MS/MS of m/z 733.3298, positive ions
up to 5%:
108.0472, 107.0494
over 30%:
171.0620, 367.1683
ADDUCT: [2M+H]+
FORMULA: C16H20F2N6O2
SMILES: O=C(Cn1cnnn1)N1CCN(Cc2ccc(OCC(F)F)cc2)CC1
INSTRUMENT: Bruker timsTOF Pro 2
COLLISION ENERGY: 20/40/60 eV combined
CCS: 256.2
